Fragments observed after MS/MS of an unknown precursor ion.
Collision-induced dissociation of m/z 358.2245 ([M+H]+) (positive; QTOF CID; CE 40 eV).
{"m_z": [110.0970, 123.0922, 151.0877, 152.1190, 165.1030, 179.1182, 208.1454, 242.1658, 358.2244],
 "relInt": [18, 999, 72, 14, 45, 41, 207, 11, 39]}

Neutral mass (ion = [M+H]+): 358.2245 - 1.0073 = 357.2172 Da.
formula_candidates=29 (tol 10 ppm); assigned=C19H27N5O2; error=+2.1 ppm; rdbe=9
Peak-by-peak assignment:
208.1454 C11H18N3O+, loss of C8H10N2O
179.1182 C10H15N2O+, loss of C9H13N3O
165.1030 C9H13N2O+, loss of C10H15N3O
151.0877 C8H11N2O+, loss of C11H17N3O
123.0922 C7H11N2+, loss of C12H17N3O2
Pieces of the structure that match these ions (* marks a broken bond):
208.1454 *N1CC2CCCC2(c2nnc(CC)o2)C1
165.1030 *C1CCCC1(*)c1nnc(CC)o1
151.0877 *C(=O)Cc1c(C)nn(C)c1C
123.0922 *Cc1c(C)nn(C)c1C
Record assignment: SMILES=CCc1nnc(C23CCCC2CN(C(=O)Cc2c(C)nn(C)c2C)C3)o1; formula=C19H27N5O2
Note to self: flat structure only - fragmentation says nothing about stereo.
